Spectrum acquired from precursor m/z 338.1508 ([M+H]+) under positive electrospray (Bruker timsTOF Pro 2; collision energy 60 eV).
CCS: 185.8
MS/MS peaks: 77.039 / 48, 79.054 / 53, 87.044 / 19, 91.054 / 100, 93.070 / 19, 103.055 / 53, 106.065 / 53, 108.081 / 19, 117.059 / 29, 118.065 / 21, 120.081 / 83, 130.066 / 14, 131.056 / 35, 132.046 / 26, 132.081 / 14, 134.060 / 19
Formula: C19H19N3O3
Smiles: O=C(Nc1cccc(Cn2cnc3ccccc32)c1)C1COCCO1
